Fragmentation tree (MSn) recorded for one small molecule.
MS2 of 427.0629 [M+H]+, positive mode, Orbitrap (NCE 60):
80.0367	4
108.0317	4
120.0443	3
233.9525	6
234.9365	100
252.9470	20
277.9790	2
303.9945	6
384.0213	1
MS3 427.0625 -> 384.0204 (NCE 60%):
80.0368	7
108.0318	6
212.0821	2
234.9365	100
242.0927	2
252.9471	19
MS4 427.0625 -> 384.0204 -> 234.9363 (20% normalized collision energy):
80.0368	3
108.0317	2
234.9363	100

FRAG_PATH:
C16H20IN4O2+ -(C2H5N)-> C14H15IN3O2+ -(C9H11NO)-> C5H4IN2O+
Give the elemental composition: C16H19IN4O2. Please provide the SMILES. COc1ccccc1N1CCN(C(=O)c2c(I)cnn2C)CC1. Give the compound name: (4-iodo-1-methyl-1H-pyrazol-5-yl)[4-(2-methoxyphenyl)piperazin-1-yl]methanone.
